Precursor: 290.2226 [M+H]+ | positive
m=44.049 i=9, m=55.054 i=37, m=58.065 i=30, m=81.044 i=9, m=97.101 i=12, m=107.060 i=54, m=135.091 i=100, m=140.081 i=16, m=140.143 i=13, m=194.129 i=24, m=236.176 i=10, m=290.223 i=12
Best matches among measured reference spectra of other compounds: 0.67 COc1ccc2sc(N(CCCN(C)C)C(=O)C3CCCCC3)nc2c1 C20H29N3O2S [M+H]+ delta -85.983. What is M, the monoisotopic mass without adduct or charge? 289.2154. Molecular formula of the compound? C17H27N3O. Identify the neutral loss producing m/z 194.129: C7H12. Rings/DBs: 6. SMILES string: CN(CC1CCCCC1)C(=O)Cn1cc(C2CCC2)cn1. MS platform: Orbitrap ID-X. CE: NCE 45.
